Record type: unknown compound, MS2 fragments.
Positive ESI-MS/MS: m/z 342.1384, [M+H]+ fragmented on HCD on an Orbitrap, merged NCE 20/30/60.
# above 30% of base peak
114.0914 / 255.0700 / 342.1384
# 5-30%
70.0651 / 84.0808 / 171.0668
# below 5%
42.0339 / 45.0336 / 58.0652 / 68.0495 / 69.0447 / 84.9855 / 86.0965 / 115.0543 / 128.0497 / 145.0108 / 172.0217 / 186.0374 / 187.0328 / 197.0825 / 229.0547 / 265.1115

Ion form [M+H]+; neutral M computed as 342.1384 - 1.0073 = 341.1311.
Formula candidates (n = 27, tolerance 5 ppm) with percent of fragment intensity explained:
C11H18F3N5O4 +0.1 ppm, 93%
C17H19N5OS +0.3 ppm, 100%
C14H17F2N5O3 +3.5 ppm, 94%
Fragment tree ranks C17H19N5OS first (+0.3 ppm, RDBE 11).
Fragments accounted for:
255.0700 C13H11N4S+, loss of morpholine (C4H9NO)
114.0914 C6H12NO+, loss of C11H8N4S
84.0808 C5H10N+, loss of C12H10N4OS
70.0651 C4H8N+, loss of C13H12N4OS
42.0339 C2H4N+, loss of C15H16N4OS
Confirmed: c1ccc(-c2cc(SCCN3CCOCC3)n3ncnc3n2)cc1 (C17H19N5OS).
